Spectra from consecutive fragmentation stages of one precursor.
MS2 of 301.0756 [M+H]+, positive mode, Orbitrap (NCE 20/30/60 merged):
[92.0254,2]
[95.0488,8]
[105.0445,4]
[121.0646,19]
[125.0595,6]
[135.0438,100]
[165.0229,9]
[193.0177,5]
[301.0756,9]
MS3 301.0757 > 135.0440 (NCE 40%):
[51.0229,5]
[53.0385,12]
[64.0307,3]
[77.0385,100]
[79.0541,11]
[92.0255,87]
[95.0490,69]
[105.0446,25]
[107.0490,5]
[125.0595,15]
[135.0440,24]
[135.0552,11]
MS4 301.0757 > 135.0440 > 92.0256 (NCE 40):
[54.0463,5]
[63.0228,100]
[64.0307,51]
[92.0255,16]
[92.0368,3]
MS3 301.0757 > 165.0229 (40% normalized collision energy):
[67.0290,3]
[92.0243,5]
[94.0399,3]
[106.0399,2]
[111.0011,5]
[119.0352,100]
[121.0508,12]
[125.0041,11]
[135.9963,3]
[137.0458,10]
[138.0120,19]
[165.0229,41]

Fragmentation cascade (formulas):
C14H13N4O2S+ -(C6H6N4S)-> C8H7O2+ -(C2H3O)-> C6H4O+
C14H13N4O2S+ -(C8H8O2)-> C6H5N4S+
Best-fit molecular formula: C14H12N4O2S. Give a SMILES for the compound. COc1ccc(C(=O)CSc2ncnc3nc[nH]c23)cc1. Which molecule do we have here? 1-(4-methoxyphenyl)-2-(7H-purin-6-ylsulfanyl)ethanone.
